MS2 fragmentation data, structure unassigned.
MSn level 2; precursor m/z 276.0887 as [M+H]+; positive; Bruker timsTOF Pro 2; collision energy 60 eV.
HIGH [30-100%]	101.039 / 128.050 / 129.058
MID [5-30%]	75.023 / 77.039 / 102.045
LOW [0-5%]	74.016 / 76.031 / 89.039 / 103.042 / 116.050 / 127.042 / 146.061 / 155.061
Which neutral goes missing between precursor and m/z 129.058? C6H3N4O. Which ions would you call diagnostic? 77.039 = phenyl. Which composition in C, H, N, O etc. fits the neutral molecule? C15H9N5O. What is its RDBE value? 14. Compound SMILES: c1ccc2c(-c3nc(-c4cnccn4)no3)cncc2c1. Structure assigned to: 4-[3-(pyrazin-2-yl)-1,2,4-oxadiazol-5-yl]isoquinoline.
